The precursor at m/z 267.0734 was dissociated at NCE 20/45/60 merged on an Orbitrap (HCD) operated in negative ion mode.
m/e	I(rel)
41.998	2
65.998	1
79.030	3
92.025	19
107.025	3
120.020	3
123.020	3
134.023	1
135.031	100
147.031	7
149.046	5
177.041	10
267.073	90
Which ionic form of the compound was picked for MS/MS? [M-H]-. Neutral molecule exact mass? 268.0808. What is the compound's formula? C10H12N4O5. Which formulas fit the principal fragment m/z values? 177.041 C7H5N4O2-, 147.031 C6H3N4O-, 135.031 C5H3N4O-. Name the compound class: Nucleosides, nucleotides, and analogues / Pyrazolo3,4-dpyrimidine glycosides. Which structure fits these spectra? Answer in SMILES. OCC1OC(n2ncc3c(O)ncnc32)C(O)C1O. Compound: (2R,3S,4R,5R)-2-(hydroxymethyl)-5-(4-hydroxypyrazolo[3,4-d]pyrimidin-1-yl)oxolane-3,4-diol.
